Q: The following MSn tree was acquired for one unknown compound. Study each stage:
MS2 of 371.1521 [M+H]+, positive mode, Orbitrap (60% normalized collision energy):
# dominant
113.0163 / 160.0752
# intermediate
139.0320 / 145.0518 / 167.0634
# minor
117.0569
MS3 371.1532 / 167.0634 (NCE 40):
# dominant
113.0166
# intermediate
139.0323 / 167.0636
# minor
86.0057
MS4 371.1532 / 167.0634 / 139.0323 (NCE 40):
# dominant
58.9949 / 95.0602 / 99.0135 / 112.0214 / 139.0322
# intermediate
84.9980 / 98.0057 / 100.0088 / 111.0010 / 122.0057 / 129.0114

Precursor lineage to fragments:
C19H23N4O2S+, minus C11H12N2O2 gives C8H11N2S+, minus C2H4 gives C6H7N2S+
Based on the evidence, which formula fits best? C19H22N4O2S. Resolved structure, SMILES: COc1ccc2[nH]cc(CC(=O)NC3CCN(c4nccs4)CC3)c2c1. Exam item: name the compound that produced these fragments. 2-(5-methoxy-1H-indol-3-yl)-N-[1-(1,3-thiazol-2-yl)piperidin-4-yl]acetamide.
